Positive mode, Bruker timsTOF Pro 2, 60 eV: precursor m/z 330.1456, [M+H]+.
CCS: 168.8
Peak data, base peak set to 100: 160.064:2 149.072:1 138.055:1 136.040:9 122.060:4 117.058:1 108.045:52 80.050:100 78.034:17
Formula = C17H19N3O4
Smiles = c1cccc(=O)n1CC(=O)NC1CCOC1c1ccc(OC)nc1
